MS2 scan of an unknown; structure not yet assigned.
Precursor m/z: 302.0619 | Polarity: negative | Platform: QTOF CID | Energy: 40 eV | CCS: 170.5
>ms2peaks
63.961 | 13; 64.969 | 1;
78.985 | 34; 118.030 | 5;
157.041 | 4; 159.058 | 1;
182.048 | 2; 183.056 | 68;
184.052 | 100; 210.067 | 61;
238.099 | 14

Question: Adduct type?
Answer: [M-H]-
Question: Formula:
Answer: C14H13N3O3S
Question: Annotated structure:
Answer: O=S1(=O)CCC(Nc2ncnc3c2oc2ccccc23)C1
